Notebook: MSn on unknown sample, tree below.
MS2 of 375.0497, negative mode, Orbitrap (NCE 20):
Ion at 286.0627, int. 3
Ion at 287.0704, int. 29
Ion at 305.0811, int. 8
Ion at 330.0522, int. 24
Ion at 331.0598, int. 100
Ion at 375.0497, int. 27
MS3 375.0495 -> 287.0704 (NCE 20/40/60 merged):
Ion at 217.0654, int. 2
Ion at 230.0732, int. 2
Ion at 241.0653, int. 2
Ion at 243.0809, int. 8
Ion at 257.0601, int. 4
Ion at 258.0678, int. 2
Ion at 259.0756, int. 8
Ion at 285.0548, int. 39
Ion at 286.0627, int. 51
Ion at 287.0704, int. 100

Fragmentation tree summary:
C21H11O7- -(C2O4)-> C19H11O3-
Adduct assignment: [M-H]-
Identify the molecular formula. C21H12O7
Class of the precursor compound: 1-benzopyrans
Deduced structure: O=C(O)c1ccc2c(c1)C1(OC2=O)c2ccc(O)cc2Oc2cc(O)ccc21
Substance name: 6-Carboxyfluorescein
